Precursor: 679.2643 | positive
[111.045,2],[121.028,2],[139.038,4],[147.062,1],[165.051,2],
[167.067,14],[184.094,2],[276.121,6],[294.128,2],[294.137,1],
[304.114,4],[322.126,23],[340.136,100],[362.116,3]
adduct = [2M+H]+
neutral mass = 339.1282
formula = C17H19F2NO4
rdbe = 8
groups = amide; alcohol; benzene ring; aryl fluoride
smiles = O=C(C1=CC(O)C(O)C(O)C1)N1CC(Cc2ccc(F)c(F)c2)C1
instrument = Bruker timsTOF Pro 2
collision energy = 20/40/60 eV combined
ccs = 246.2
